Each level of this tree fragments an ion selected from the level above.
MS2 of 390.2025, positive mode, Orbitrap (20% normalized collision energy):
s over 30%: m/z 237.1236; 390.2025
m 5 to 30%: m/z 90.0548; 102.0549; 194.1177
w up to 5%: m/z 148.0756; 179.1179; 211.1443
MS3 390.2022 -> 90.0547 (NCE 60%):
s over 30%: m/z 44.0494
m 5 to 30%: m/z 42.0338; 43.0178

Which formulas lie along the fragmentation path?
C20H28N3O5+ -(C17H20N2O3)-> C3H8NO2+
Identify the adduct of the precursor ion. [M+H]+. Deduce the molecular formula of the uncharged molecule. C20H27N3O5. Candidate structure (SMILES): COc1cccc(NC(=O)N2C3CCC2CC2(C3)CN(C)C(=O)CO2)c1OC.
